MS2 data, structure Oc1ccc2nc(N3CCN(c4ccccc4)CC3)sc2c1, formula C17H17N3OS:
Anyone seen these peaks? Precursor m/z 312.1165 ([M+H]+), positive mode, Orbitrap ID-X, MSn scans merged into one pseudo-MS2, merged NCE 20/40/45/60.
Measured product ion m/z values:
[97.0106,13.8] | [118.0650,14.9] | [120.0806,27.0] | [125.0055,12.7] | [166.0321,15.7] |
[193.0430,100.0] | [219.0588,11.6] | [312.1165,77.3]
